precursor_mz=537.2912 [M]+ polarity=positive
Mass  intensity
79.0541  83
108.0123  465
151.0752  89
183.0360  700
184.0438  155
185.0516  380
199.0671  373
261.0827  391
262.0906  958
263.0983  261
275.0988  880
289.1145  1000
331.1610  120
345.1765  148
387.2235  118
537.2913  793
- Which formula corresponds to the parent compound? C36H42O2P+
- Exercise: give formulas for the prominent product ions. 289.1145 C20H18P+; 275.0988 C19H16P+; 262.0906 C18H15P+
- Which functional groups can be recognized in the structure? ketone; benzene ring; long alkyl chain
- 2D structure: CC1=C(C)C(=O)C(CCCCCCCCCC[P+](c2ccccc2)(c2ccccc2)c2ccccc2)=CC1=O
- Substance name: SKQ-1 ion
- MS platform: Orbitrap ID-X
- Which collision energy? NCE 20/60/75 merged
